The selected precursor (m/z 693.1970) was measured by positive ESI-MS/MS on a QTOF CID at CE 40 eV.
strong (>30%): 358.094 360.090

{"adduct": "[2M+Na]+", "formula": "C16H18ClN3O3"}
